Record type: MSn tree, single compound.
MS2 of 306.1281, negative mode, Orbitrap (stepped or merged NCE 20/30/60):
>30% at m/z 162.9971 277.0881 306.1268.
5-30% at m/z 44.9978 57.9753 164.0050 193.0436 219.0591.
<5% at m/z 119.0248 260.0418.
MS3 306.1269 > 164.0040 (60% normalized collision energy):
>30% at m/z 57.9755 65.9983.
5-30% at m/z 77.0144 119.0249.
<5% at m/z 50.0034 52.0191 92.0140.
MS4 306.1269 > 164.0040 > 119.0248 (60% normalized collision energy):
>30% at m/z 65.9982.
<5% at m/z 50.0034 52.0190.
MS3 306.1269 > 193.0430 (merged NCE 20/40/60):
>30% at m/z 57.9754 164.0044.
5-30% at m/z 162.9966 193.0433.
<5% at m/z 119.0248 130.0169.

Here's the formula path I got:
C15H20N3O2S- -(C8H16NO)-> C7H4N2OS- -(CHS)-> C6H3N2O-
C15H20N3O2S- -(C6H11NO)-> C9H9N2OS-
Adduct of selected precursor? [M-H]-
Molecular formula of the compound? C15H21N3O2S
Putative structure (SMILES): CCOc1ccc2nc(SCCN3CCOCC3)[nH]c2c1
Which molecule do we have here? Fabomotizole
